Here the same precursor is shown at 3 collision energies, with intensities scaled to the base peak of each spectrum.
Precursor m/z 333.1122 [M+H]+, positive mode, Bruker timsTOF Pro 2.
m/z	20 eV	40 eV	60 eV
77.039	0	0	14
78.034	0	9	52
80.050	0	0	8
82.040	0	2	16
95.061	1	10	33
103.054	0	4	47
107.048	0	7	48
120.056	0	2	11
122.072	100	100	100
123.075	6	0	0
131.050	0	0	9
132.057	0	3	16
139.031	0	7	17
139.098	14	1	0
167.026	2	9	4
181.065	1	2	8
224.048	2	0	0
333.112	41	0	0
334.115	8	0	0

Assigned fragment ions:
139.098 C6H11N4+, 139.031 C8H8Cl+, 122.072 C6H8N3+, 120.056 C6H6N3+, 107.048 C7H7O+, 103.054 C8H7+, 82.040 C3H4N3+, 78.034 C5H4N+
Empirical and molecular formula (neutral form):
C16H17ClN4O2
SMILES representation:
O=C(NC1(c2nnc[nH]2)CCC1)C1COc2ccc(Cl)cc2C1
